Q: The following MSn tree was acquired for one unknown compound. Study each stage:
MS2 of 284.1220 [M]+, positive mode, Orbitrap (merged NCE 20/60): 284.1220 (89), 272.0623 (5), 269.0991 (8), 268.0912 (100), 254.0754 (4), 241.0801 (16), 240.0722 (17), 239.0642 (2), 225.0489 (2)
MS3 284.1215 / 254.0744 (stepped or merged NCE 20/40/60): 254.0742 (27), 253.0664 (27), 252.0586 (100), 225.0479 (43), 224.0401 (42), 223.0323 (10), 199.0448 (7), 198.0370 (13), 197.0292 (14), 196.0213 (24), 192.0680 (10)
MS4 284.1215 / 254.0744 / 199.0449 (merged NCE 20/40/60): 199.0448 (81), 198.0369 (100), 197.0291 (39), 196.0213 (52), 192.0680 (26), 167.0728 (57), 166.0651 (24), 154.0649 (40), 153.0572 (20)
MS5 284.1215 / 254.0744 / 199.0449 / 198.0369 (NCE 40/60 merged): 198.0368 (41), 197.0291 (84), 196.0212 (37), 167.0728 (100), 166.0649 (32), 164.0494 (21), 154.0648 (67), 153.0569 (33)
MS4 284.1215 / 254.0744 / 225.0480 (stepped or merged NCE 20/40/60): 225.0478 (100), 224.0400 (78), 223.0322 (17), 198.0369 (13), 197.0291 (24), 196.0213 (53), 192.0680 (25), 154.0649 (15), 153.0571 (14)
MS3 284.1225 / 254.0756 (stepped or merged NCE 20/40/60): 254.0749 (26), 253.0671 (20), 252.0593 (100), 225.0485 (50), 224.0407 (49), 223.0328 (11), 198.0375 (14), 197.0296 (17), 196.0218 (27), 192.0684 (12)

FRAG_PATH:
C16H18N3S+, minus C2H6 gives C14H12N3S+, minus CH3N gives C13H9N2S+
- Based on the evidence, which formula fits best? C16H18N3S+
- Identify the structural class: Benzothiazines
- Best-matching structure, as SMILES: CN(C)c1ccc2nc3ccc(=[N+](C)C)cc-3sc2c1
